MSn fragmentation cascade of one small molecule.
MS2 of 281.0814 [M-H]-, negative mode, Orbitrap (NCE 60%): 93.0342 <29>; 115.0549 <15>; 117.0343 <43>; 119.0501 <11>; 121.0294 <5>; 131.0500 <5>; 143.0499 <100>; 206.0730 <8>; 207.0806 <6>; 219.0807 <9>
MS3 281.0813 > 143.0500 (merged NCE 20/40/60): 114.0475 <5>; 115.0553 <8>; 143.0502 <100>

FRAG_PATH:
C17H13O4- -(C7H6O3)-> C10H7O-
1. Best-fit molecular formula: C17H14O4
2. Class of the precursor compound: Benzenoids > Phenols > 1-hydroxy-2-unsubstituted benzenoids
3. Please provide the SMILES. c1ccccc1CC1=C(O)C(c2ccc(O)cc2)OC1=O
